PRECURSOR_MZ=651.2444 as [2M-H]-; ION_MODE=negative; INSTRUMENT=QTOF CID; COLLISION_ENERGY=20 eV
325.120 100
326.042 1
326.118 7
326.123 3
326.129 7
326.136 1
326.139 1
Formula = C18H18N2O4
Fragments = 325.120 C18H17N2O4-
